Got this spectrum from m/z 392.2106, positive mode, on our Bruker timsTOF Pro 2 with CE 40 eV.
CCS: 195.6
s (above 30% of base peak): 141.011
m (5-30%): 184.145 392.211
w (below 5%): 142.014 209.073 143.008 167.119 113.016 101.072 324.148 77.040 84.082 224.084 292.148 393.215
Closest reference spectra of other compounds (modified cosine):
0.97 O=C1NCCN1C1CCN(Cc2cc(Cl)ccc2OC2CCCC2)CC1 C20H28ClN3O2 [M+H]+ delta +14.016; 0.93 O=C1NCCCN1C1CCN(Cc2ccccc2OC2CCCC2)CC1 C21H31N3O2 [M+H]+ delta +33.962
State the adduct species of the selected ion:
[M+H]+
Molecular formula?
C21H30ClN3O2
Which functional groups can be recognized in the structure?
tertiary amine, urea, benzene ring, piperidine, aryl chloride
What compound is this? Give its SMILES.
O=C1NCCCN1C1CCN(Cc2cc(Cl)ccc2OC2CCCC2)CC1
